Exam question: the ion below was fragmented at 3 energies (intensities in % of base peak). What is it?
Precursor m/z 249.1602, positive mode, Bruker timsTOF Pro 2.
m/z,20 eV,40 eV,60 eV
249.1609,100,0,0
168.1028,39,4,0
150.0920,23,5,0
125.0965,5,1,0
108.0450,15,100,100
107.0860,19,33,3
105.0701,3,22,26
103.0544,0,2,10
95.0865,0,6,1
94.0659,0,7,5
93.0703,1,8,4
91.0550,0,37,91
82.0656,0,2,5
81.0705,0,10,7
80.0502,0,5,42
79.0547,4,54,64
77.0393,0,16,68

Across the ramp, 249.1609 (C14H21N2O2+) is the base peak at the low end and 108.0450 (C6H6NO+) at the high end.
Question: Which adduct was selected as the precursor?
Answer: [M+H]+
Question: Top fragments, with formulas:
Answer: 168.1028 C9H14NO2+, 150.0920 C9H12NO+, 108.0450 C6H6NO+, 107.0860 C8H11+, 105.0701 C8H9+, 91.0550 C7H7+, 81.0705 C6H9+, 80.0502 C5H6N+
Question: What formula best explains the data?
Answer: C14H20N2O2
Question: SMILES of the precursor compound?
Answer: Cn1cccc1C(=O)N1CC2CCC1C(CO)C2
Question: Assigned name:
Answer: [2-(1-methyl-1H-pyrrole-2-carbonyl)-2-azabicyclo[2.2.2]octan-6-yl]methanol
